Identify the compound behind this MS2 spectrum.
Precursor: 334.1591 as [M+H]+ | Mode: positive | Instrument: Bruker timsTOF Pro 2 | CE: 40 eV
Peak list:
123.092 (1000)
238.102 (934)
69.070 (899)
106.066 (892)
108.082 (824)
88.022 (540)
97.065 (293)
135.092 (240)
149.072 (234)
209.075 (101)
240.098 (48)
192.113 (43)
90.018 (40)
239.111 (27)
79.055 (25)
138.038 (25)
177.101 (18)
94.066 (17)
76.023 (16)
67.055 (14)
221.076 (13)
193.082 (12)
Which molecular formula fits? C17H23N3O2S
Propose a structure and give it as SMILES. Cc1ccc(CNC(=O)C2CSCN2C(=O)C2CCCC2)cn1
Proper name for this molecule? 3-cyclopentanecarbonyl-N-[(6-methylpyridin-3-yl)methyl]-1,3-thiazolidine-4-carboxamide
